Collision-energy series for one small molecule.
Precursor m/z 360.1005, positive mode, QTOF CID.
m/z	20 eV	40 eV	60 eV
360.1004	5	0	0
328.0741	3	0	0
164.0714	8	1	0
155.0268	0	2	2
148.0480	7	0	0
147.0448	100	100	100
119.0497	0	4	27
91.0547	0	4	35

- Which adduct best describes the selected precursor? [M+H]+
- Dominant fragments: 147.0448 C9H7O2+, 119.0497 C8H7O+, 91.0547 C7H7+
- Molecular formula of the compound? C19H18ClNO4
- Connectivity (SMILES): COC(=O)CC(NC(=O)c1ccc2c(c1)CCO2)c1ccccc1Cl
- Identify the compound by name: methyl 3-(2-chlorophenyl)-3-[(2,3-dihydro-1-benzofuran-5-yl)formamido]propanoate
